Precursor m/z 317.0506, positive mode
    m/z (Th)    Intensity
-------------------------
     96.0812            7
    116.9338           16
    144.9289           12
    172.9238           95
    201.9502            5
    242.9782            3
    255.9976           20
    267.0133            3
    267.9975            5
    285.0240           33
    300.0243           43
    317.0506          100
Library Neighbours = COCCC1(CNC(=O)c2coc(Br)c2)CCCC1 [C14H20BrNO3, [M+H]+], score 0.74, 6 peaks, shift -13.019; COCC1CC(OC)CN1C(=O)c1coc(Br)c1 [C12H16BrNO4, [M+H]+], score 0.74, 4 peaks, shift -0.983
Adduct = [M+H]+
Formula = C12H17BrN2O3
Neutral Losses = H3N (ammonia) to 300.0243, CH4O (methanol) to 285.0240
Name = 1-[1-(5-bromofuran-3-carbonyl)-4-methoxypiperidin-2-yl]methanamine
Smiles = COC1CCN(C(=O)c2coc(Br)c2)C(CN)C1
Instrument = Bruker timsTOF Pro 2
Collision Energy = 20/40/60 eV combined
Ccs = 166.5
